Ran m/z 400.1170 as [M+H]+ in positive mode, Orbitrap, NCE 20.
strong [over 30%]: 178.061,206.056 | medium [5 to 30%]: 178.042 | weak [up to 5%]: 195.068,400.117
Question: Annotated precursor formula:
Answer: C19H19ClN5O3+
Question: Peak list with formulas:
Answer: 206.056 C9H8N3O3+; 178.061 C8H8N3O2+; 178.042 C10H9ClN+
Question: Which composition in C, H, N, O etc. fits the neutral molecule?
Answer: C19H18ClN5O3
Question: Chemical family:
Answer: Indoles and derivatives / Indoles
Question: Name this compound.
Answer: N-[2-(5-CHLORO-1H-INDOL-3-YL)ETHYL]-2-{3,4-DIMETHYL-7-OXO-6H,7H-[1,2]OXAZOLO[3,4-D]PYRIDAZIN-6-YL}ACETAMIDE
Question: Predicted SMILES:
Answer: Cc1nn(CC(=O)NCCc2c[nH]c3ccc(Cl)cc23)c(=O)c2noc(C)c12
